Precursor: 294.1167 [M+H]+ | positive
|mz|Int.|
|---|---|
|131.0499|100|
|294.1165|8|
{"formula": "C15H19NO3S", "fragments": "131.0499 C9H7O+", "rdbe": "7", "smiles": "CC1CCN(Cc2coc3ccccc23)CCS1(=O)=O", "instrument": "Bruker timsTOF Pro 2", "collision_energy": "20 eV", "ccs": "163.7"}
